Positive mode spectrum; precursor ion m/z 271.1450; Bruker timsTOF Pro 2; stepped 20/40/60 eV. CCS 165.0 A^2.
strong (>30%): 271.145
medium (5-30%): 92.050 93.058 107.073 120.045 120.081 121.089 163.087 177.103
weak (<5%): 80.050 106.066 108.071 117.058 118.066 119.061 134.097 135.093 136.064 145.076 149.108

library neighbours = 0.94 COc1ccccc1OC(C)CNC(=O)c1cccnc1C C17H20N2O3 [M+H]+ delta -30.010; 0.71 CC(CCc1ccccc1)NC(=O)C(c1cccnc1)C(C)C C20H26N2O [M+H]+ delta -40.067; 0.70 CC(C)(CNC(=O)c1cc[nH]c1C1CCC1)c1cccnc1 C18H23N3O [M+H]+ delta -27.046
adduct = [M+H]+
formula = C16H18N2O2
precursor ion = C16H19N2O2+
smiles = Cc1ncccc1C(=O)NCC(C)Oc1ccccc1
